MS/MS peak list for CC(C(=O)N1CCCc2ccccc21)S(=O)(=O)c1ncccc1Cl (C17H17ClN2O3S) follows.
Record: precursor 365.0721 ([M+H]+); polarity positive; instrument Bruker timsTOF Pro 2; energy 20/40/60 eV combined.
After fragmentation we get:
mz,intensity
76.0186,2
111.9951,36
131.9672,2
132.0816,4
134.0968,4
159.9625,16
188.1077,2
203.9885,11
231.9835,100
